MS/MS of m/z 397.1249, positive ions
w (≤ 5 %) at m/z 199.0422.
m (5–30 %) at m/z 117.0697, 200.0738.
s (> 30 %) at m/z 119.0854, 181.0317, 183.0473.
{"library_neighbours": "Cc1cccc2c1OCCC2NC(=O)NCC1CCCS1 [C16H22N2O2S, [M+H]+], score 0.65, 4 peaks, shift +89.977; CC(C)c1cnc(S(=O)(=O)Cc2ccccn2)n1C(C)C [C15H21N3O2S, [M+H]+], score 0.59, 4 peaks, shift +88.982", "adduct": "[M+NH4]+", "formula": "C18H21NO4S2", "smiles": "Cc1ccc(CCS(=O)(=O)NC2CS(=O)(=O)Cc3ccccc32)cc1", "instrument": "Orbitrap ID-X", "collision_energy": "NCE 20"}
